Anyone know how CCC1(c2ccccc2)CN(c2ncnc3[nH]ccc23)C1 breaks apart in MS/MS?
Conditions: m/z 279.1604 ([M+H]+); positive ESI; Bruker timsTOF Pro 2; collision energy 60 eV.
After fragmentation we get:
118.0404 (100)
91.0549 (25)
147.0669 (17)
159.0668 (12)
91.0296 (11)
115.0547 (8)
93.0453 (7)
173.0822 (5)
